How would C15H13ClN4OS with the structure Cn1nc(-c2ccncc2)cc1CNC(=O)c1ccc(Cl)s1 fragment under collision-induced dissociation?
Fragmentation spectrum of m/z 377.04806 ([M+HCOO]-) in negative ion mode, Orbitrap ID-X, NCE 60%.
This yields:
158.07153 : 127 C9H8N3- | 126.01066 : 82 | 116.95635 : 1000 C4H2ClS- | 103.02930 : 21 | 80.97971 : 450 C4HS- | 54.03428 : 154 | 44.99764 : 27
